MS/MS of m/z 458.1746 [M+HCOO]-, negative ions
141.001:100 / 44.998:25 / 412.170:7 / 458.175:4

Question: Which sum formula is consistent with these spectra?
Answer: C22H27N3O3S
Question: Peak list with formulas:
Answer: 412.170 C22H26N3O3S-
Question: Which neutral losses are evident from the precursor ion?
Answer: CH2O2 (formic acid from the adduct) to 412.170
Question: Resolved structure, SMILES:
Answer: O=C(Nc1ccc2c(c1)CCCN2S(=O)(=O)c1ccccc1)NC1CCCCC1
Question: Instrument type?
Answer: Orbitrap ID-X
Question: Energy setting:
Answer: NCE 15
